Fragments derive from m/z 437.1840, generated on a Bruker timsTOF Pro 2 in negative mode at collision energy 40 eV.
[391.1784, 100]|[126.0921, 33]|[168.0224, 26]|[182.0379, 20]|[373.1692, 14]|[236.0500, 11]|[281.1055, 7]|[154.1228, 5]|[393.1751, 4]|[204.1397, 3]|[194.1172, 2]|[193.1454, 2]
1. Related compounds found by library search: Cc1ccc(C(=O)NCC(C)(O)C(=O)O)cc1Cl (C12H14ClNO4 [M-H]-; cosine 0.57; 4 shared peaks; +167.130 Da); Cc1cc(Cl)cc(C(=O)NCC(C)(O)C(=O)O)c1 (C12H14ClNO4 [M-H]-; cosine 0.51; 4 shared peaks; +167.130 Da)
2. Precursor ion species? [M+HCOO]-
3. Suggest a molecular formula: C21H29ClN2O3
4. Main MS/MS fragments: 391.1784 C21H28ClN2O3-; 168.0224 C8H7ClNO-; 126.0921 C7H12NO-
5. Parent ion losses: CH2O2 (formic acid from the adduct) to 391.1784
6. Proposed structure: Cc1c(Cl)cccc1C(=O)NCC1(O)CCN(C(=O)C2CC(C)(C)C2)CC1
